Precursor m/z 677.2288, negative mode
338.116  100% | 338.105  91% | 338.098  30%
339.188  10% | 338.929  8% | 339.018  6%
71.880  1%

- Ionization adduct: [2M-H]-
- What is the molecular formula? C16H16F3N3O2
- Which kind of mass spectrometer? Bruker timsTOF Pro 2
- CE: 40 eV
- CCS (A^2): 253.7
